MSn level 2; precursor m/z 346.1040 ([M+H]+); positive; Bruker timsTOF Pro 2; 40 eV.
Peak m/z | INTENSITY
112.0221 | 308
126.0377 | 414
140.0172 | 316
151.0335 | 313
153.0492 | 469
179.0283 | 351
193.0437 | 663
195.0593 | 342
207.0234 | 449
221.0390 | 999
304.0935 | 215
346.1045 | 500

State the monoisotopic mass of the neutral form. 345.0959. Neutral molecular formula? C14H17F2N3O3S. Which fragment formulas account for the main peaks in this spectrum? 304.0935 C12H16F2N3O2S+. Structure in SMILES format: Cc1nc(-c2c(C)noc2C)sc1C(=O)NC(CO)CC(F)F.
